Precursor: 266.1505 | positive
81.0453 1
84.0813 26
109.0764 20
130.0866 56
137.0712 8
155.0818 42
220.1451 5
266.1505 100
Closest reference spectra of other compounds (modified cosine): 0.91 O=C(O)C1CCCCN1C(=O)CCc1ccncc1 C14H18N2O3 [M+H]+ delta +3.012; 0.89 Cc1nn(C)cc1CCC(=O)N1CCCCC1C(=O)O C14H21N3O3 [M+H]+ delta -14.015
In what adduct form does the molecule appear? [M+H]+
Exact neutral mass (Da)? 265.1426
Formulas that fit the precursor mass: C10H20FN3O4 (-2.1 ppm), C13H19N3O3 (+2.2 ppm), C11H16FN7 (-7.2 ppm), C13H19F4N (-8.1 ppm), C13H22ClF2N (+8.8 ppm); 10 CHNOPSFCl formulas within 10 ppm
Formula: C13H19N3O3
Losses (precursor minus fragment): CH2O2 (formic acid (or H2O + CO)) to 220.1451
Equivalents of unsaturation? 6
Write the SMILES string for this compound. CCn1cc(CC(=O)N2CCCCC2C(=O)O)cn1
MS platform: Bruker timsTOF Pro 2
Energy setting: 20 eV
Collision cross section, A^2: 166.9
